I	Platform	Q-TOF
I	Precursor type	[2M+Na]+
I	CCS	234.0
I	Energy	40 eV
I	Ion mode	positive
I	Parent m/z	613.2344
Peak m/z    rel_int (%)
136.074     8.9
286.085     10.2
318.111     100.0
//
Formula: C15H18FNO4
Fragments: 318.111 C15H18FNNaO4+, 286.085 C14H14FNNaO3+, 136.074 C6H11NNaO+
Smiles: COCC1(C(=O)O)CCCN1C(=O)c1cc(F)ccc1C
Name: 1-(5-fluoro-2-methylbenzoyl)-2-(methoxymethyl)pyrrolidine-2-carboxylic acid
